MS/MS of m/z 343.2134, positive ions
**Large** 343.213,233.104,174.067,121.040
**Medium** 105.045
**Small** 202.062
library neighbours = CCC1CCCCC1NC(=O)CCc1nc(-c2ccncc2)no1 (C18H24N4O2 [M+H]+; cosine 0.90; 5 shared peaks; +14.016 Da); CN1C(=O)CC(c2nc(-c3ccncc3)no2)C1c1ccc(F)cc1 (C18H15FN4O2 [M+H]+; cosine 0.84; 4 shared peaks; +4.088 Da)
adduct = [M+H]+
candidate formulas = C19H26N4O2 (+1.6 ppm), C16H27FN4O3 (-1.7 ppm), C17H25F3N4 (+8.7 ppm), C14H24F2N8 (-9.0 ppm), C19H31FO2S (+9.5 ppm); 33 CHNOPSFCl formulas within 10 ppm
formula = C19H26N4O2
smiles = CN(C(=O)CCc1nc(-c2ccncc2)no1)C1CCCCCCC1
instrument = Bruker timsTOF Pro 2
collision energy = 40 eV
ccs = 198.8
